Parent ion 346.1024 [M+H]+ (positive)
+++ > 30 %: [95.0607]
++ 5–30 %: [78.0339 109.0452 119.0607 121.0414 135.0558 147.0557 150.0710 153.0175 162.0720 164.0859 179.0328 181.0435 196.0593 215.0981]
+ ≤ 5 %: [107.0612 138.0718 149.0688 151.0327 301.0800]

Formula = C17H16FN3O2S
Groups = amide, lactam, thioether, benzene ring, pyridine, aryl fluoride
Smiles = c1(CC2SCC(C(=O)Nc3ccccn3)NC2=O)ccccc1F
Name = 6-[(2-fluorophenyl)methyl]-5-oxo-N-(pyridin-2-yl)thiomorpholine-3-carboxamide
Instrument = Bruker timsTOF Pro 2
Collision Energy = 40 eV
Ccs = 181.0
